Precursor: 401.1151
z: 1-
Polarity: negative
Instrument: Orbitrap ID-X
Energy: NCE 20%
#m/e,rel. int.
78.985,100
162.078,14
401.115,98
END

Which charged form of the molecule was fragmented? [M-H]-. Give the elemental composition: C18H21F3N2O3S. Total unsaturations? 8. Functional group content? sulfone, benzene ring, trifluoromethyl. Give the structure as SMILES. CC(c1nc(C2(c3cccc(C(F)(F)F)c3)CCCCC2)no1)S(C)(=O)=O.
